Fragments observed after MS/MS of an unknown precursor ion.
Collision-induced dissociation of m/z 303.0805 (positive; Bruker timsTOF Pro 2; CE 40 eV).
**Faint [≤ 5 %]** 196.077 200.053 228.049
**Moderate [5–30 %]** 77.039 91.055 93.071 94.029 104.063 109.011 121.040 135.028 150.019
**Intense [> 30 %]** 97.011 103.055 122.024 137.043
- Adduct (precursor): [M+H]+
- What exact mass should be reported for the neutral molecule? 302.0725
- Peak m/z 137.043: C8H9S+
- What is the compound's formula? C15H14N2O3S
- From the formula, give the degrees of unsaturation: 10
- Structure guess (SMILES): O=C(O)c1cccc(C(=O)N2CCCC2c2cccs2)n1
- Give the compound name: 6-[2-(thiophen-2-yl)pyrrolidine-1-carbonyl]pyridine-2-carboxylic acid
